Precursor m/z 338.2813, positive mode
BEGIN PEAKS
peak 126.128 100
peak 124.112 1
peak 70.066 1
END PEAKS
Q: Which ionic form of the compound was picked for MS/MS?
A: [M+H]+
Q: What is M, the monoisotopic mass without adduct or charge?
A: 337.2729
Q: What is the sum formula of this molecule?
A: C19H35N3O2
Q: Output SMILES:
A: CC(C)(C(=O)N1CCCC(CN2CCOCC2)C1)N1CCCCC1
Q: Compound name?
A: 2-methyl-1-[(3R)-3-[(morpholin-4-yl)methyl]piperidin-1-yl]-2-(piperidin-1-yl)propan-1-one
Q: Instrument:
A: Bruker timsTOF Pro 2
Q: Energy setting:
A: 60 eV
Q: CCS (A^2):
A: 185.3
